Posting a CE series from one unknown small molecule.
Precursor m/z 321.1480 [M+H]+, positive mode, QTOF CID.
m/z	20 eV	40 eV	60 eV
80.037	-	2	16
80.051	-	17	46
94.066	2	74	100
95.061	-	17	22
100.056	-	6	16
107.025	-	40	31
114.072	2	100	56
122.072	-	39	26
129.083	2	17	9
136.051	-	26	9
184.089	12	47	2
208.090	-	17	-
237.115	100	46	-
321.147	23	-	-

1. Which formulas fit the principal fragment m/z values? 237.115 C11H14FN4O+; 208.090 C10H11FN3O+; 184.089 C8H11FN3O+; 129.083 C6H10FN2+; 114.072 C6H9FN+; 100.056 C5H7FN+; 80.037 C4H4N2+
2. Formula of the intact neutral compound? C14H17FN6O2
3. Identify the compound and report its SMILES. Cc1nc(CN2CC(F)CC2CNC(=O)c2ccnnc2)no1
